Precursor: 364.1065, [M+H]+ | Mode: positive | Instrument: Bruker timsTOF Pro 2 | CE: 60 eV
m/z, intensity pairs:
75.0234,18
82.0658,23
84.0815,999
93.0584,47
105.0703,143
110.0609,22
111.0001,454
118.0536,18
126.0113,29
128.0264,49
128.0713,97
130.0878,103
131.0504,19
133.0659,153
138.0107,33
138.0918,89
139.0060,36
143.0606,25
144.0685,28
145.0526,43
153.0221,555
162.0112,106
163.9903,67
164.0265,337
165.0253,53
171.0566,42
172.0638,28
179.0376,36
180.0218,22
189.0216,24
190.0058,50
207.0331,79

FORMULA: C17H18ClN3O4
NAME: (2R)-1-{3-[3-(4-chlorophenyl)-1,2,4-oxadiazol-5-yl]propanoyl}piperidine-2-carboxylic acid
SMILES: n1oc(CCC(=O)N2CCCCC2C(=O)O)nc1-c1ccc(Cl)cc1
